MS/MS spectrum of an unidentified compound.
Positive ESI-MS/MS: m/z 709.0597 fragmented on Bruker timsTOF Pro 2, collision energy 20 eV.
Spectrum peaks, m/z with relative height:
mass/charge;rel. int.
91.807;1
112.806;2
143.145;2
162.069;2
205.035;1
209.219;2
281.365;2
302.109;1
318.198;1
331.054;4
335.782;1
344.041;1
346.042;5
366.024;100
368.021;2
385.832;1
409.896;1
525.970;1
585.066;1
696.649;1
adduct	[2M+Na]+
formula	C14H14FNO4S2
smiles	COC(=O)c1scc(C)c1S(=O)(=O)Nc1ccc(C)cc1F
name	methyl 3-[(2-fluoro-4-methylphenyl)sulfamoyl]-4-methylthiophene-2-carboxylate
